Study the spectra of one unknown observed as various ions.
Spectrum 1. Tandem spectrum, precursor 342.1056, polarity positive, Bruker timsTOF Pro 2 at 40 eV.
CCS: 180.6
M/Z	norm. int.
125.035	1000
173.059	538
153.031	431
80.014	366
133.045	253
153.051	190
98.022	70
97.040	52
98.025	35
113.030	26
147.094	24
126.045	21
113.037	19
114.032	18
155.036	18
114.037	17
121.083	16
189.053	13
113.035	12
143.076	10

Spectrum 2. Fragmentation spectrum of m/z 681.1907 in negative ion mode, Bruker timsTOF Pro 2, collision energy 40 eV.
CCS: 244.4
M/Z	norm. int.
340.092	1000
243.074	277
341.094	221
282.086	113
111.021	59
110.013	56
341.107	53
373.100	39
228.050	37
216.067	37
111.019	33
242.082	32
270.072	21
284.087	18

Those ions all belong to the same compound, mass 341.0983 from 342.1056 as [M+H]+; 341.0990 from 681.1907 as [2M-H]-.
formula	C15H14F3N3O3
fragments	from the [M+H]+ precursor, 153.051 C9H7F2+, 153.031 C6H5N2O3+, 133.045 C9H6F+, 125.035 C5H5N2O2+, 97.040 C4H5N2O+
smiles	CC(NC(=O)Cn1[nH]c(=O)ccc1=O)c1ccc(C(F)(F)F)cc1
